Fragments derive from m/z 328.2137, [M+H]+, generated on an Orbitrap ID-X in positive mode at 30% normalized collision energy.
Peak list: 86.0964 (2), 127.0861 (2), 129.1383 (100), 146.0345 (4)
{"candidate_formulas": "C18H25N5O (+1.6 ppm), C14H30FNO6 (+2.2 ppm), C17H30ClN3O (-4.0 ppm); 8 CHNOPSFCl formulas within 5 ppm", "formula": "C18H25N5O", "precursor_ion": "C18H26N5O+", "fragments": "146.0345 C7H4N3O+, 129.1383 C7H17N2+", "smiles": "CCN1CCCN(C(=O)Nc2cnn(Cc3ccccc3)c2)CC1"}
